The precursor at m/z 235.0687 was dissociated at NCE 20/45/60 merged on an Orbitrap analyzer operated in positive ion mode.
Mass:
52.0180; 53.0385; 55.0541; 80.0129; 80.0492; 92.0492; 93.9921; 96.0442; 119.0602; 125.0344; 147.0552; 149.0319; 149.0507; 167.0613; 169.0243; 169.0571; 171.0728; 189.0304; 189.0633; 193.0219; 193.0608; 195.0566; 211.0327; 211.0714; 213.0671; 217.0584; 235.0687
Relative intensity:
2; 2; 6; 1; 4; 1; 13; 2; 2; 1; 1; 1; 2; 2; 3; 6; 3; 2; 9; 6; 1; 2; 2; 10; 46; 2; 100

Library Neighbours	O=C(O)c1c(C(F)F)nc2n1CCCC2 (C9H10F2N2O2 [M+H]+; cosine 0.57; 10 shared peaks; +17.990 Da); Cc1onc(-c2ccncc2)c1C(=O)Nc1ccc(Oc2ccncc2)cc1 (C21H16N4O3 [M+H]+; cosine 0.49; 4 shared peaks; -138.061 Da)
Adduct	[M+H]+
Neutral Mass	234.0616
Formula	C9H9F3N2O2
Precursor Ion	C9H10F3N2O2+
Neutral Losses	CH2O2 (formic acid (or H2O + CO)) to 189.0633
Rdbe	5
Smiles	O=C(O)c1c(C(F)(F)F)nc2n1CCCC2
